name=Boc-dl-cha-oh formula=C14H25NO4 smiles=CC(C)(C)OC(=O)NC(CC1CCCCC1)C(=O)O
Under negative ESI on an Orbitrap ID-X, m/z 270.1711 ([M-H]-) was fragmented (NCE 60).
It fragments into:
strong (>30%): 122.0968 41.9980
medium (5-30%): 153.0913
weak (<5%): 120.0812 166.0863
